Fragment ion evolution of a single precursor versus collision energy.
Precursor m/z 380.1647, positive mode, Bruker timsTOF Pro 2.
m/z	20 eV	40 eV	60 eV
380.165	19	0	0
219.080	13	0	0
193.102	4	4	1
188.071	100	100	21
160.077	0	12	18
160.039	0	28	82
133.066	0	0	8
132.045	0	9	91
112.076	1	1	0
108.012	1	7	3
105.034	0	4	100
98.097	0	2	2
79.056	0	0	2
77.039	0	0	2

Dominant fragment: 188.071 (C11H10NO2+) at low energy, 105.034 (C7H5O+) at high energy.
Adduct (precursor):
[M+H]+
Assign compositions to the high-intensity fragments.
188.071 C11H10NO2+; 160.077 C10H10NO+; 160.039 C9H6NO2+; 132.045 C8H6NO+; 105.034 C7H5O+
Candidate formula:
C18H25N3O4S
What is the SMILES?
CCOc1ccc2cc(C(=O)N3CCC(CNS(C)(=O)=O)CC3)[nH]c2c1
What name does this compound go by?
N-{[1-(6-ethoxy-1H-indole-2-carbonyl)piperidin-4-yl]methyl}methanesulfonamide
